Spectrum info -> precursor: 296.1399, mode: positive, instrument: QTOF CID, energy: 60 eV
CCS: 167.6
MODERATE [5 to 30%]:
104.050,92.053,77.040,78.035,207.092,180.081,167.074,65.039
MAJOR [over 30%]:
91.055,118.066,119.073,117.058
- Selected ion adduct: [M+H]+
- Neutral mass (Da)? 295.1321
- Which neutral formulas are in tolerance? C8H19FN7O2P (+1.5 ppm), C17H17N3O2 (+1.9 ppm), C11H19F2N3O4 (-5.9 ppm); 23 CHNOPSFCl formulas within 10 ppm
- Proposed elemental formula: C17H17N3O2
- Which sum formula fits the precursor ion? C17H18N3O2+
- Any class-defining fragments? 77.040 = phenyl
- Annotation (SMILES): Cc1ccc(C(N)=O)cc1NC(=O)c1ccnc(C2CC2)c1
